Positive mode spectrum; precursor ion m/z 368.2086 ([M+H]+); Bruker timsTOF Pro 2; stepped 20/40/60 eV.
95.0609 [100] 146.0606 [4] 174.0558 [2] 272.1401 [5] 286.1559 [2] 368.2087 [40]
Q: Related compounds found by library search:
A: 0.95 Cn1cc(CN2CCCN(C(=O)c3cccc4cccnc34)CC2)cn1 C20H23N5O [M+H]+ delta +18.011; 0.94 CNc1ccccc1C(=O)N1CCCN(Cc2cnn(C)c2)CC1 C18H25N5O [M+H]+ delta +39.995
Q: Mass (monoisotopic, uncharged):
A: 367.2008
Q: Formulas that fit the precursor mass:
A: C15H28F3N5S (-1.2 ppm), C20H25N5O2 (+1.4 ppm), C18H35Cl2NO2 (-8.6 ppm); 35 CHNOPSFCl formulas within 10 ppm
Q: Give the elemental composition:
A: C20H25N5O2
Q: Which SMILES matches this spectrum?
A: Cn1cc(CN2CCCN(C(=O)CN3Cc4ccccc4C3=O)CC2)cn1
